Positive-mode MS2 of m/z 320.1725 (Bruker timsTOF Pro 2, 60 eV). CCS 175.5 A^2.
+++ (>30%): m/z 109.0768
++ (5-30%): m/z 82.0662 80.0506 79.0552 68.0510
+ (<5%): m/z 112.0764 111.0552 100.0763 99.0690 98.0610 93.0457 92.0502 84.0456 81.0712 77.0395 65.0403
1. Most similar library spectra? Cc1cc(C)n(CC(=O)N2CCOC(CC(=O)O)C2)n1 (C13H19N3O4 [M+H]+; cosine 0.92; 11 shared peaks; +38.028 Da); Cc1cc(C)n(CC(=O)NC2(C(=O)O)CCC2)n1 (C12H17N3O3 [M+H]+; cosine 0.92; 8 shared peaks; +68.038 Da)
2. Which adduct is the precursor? [M+H]+
3. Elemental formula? C15H21N5O3
4. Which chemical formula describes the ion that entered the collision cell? C15H22N5O3+
5. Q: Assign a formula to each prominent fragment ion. 109.0768 C6H9N2+, 92.0502 C6H6N+, 82.0662 C5H8N+, 80.0506 C5H6N+, 68.0510 C4H6N+
6. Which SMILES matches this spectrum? Cc1cc(C)n(CC(=O)N2CCOC(C)C2c2nc(C)no2)n1
